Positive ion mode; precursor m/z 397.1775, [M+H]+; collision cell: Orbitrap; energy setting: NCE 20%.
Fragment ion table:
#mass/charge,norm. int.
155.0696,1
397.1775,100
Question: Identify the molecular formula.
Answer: C23H20N6O
